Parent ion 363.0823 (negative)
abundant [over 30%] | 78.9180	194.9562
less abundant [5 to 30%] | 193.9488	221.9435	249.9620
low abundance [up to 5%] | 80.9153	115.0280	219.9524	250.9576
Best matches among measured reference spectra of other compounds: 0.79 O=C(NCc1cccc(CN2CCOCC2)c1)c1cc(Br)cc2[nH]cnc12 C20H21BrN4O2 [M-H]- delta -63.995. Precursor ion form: [M-H]-. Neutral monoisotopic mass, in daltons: 364.0899. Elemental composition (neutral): C16H21BrN4O. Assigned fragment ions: 249.9620 C9H5BrN3O-, 221.9435 C8H3BrN2O-, 194.9562 C7H4BrN2-, 193.9488 C7H3BrN2-, 78.9180 Br-. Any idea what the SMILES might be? CC1CCCN(CCNC(=O)c2c[nH]c3ncc(Br)cc23)C1. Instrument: Bruker timsTOF Pro 2. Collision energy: 60 eV. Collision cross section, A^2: 182.4.
